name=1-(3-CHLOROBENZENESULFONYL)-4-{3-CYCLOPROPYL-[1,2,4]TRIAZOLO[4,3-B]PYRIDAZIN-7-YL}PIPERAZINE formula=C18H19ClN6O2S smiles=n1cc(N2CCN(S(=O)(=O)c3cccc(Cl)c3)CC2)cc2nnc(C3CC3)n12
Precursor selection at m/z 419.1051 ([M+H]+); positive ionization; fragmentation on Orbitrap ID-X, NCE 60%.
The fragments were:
110.0708 9
148.0865 5
160.0739 10 C8H8N4+
161.0817 16 C8H9N4+
173.0818 6 C9H9N4+
174.0897 21 C9H10N4+
175.0975 15
187.0974 5
188.0926 88 C9H10N5+
189.1004 50 C9H11N5+
200.0927 7 C10H10N5+
202.1082 100 C10H12N5+
214.1085 10 C11H12N5+
216.1241 53 C11H14N5+
243.1350 47 C12H15N6+
419.1053 6 C18H20ClN6O2S+
